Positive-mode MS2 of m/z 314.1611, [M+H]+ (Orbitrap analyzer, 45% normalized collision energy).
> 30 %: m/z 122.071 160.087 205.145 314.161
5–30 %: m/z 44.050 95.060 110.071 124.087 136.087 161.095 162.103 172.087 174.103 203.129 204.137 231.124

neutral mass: 313.1539
precursor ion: C16H20N5O2+
fragments: 205.145 C11H17N4+; 160.087 C9H10N3+; 122.071 C6H8N3+
formula: C16H19N5O2
rdbe: 10
groups: amide; pyrrolidine
smiles: Cc1ccc(N2CC3CN(C(=O)c4cc(C)on4)CC3C2)nn1
